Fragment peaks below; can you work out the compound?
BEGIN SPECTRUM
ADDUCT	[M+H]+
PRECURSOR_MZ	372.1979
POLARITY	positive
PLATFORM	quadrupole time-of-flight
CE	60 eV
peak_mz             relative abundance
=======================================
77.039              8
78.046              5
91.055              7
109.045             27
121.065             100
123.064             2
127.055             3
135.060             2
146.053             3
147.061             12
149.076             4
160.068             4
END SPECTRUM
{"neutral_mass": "371.1897", "precursor_ion": "C22H27FNO3+", "fragments": "147.061 C10H8F+; 121.065 C8H9O+; 109.045 C7H6F+; 91.055 C7H7+; 77.039 C6H5+", "diagnostic_ions": "121.065 = methoxybenzyl, 109.045 = fluorobenzyl, 91.055 = benzyl/tropylium, 77.039 = phenyl", "formula": "C22H26FNO3", "rdbe": "10", "groups": "amide; methoxy; benzene ring; aryl fluoride", "smiles": "c1cc(CCC(=O)NCC2(c3cccc(F)c3)CCOCC2)ccc1OC"}
